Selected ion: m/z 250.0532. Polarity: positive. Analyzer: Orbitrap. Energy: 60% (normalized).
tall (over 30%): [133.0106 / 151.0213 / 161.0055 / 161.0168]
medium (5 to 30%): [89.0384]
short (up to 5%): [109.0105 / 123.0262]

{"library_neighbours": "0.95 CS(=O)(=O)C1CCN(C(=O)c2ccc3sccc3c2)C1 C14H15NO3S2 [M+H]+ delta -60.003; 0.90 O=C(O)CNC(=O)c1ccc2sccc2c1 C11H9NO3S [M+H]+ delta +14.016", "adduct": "[M+H]+", "neutral_mass": "249.0460", "formula": "C12H11NO3S", "rdbe": "8", "smiles": "CC(NC(=O)c1ccc2sccc2c1)C(=O)O"}
